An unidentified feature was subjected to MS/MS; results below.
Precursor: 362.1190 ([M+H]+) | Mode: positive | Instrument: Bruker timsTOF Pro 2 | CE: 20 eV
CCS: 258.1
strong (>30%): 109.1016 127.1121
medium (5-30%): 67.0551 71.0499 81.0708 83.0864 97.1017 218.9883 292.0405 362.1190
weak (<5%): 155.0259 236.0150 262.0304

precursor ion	C16H25ClNO4S+
fragments	292.0405 C11H15ClNO4S+; 218.9883 C8H8ClO3S+; 127.1121 C8H15O+; 109.1016 C8H13+; 97.1017 C7H13+; 83.0864 C6H11+; 81.0708 C6H9+; 67.0551 C5H7+
formula	C16H24ClNO4S
rdbe	5
smiles	COc1cc(C)c(S(=O)(=O)NC2CCOC(C(C)C)C2)cc1Cl
